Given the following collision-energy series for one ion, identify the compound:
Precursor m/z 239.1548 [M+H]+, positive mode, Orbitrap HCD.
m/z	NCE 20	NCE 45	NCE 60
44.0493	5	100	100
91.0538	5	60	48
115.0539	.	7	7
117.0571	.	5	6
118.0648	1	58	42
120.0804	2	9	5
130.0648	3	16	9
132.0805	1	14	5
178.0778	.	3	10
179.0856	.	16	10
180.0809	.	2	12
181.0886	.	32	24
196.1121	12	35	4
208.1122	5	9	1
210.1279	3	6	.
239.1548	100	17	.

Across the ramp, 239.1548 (C16H19N2+) is the base peak at the low end and 44.0493 (C2H6N+) at the high end.
1. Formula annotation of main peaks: 196.1121 C14H14N+; 181.0886 C13H11N+; 180.0809 C13H10N+; 179.0856 C14H11+; 178.0778 C14H10+; 132.0805 C9H10N+; 130.0648 C9H8N+; 118.0648 C8H8N+
2. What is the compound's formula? C16H18N2
3. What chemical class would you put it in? Tetrahydroisoquinolines / 4-phenyltetrahydroisoquinolines
4. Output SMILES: CN1Cc2c(N)cccc2C(c2ccccc2)C1
5. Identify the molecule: Nomifensine
